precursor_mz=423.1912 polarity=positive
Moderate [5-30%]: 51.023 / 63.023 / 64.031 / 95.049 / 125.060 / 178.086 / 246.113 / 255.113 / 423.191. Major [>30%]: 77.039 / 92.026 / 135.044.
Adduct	[M+H]+
Candidate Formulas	C24H26N2O5 (-0.6 ppm), C20H22F4N6 (-0.7 ppm), C13H28ClN10O2P (+3.9 ppm), C23H31ClO5 (-4.9 ppm); 74 CHNOPSFCl formulas within 5 ppm
Formula	C24H26N2O5
Fragments	178.086 C10H12NO2+; 135.044 C8H7O2+; 95.049 C6H7O+; 92.026 C6H4O+; 77.039 C6H5+
Smiles	O(C)c1c(OC)cc(C2c3cccn3CCN2C(=O)c2ccc(OC)cc2)cc1OC
Instrument	Orbitrap ID-X, MSn scans merged into one pseudo-MS2
Collision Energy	NCE 20/30/40/60 merged
